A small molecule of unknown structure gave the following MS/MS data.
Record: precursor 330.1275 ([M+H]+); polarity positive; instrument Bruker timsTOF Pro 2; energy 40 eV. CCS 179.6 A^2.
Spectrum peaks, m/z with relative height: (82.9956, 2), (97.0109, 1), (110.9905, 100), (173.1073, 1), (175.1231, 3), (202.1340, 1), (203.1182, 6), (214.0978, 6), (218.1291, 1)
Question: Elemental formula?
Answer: C17H19N3O2S
Question: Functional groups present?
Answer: amide; aniline nitrogen; benzene ring; piperidine; thiophene
Question: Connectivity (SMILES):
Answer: NC(=O)c1ccc(N2CCCCC2)c(NC(=O)c2cccs2)c1
